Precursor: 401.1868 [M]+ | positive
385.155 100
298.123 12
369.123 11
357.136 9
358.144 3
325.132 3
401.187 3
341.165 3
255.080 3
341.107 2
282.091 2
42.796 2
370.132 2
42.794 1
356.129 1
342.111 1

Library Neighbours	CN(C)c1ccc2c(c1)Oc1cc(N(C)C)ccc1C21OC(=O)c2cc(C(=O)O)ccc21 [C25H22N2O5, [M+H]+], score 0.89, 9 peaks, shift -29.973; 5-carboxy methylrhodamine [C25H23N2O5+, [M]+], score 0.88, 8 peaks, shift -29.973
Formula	C25H25N2O3+
Fragments	385.155 C24H21N2O3+; 358.144 C23H20NO3+; 357.136 C23H19NO3+; 298.123 C21H16NO+
Smiles	c1(-c2ccccc2C(=O)OC)c2ccc(=[N+](C)C)cc-2oc2cc(N(C)C)ccc12
Name	TMRM
Instrument	Orbitrap ID-X
Collision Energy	75% (normalized)
